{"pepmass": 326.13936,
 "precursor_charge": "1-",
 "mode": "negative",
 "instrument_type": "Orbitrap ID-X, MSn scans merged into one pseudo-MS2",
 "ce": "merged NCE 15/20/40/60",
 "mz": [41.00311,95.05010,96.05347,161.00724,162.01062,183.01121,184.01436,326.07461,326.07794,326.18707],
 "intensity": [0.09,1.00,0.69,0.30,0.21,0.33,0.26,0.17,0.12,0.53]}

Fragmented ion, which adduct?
[M+Cl]-
Give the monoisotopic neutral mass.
291.1695
Formulas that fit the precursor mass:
C14H21N5O2 (+1.5 ppm), C12H26N3O3P (-4.2 ppm), C13H26ClN3O2 (-4.8 ppm); 6 CHNOPSFCl formulas within 5 ppm
Neutral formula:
C14H21N5O2
Top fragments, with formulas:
95.05010 C6H7O-, 41.00311 C2HO-
Putative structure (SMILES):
CCc1onc(C)c1NC(=O)NCc1c(C)nn(C)c1C
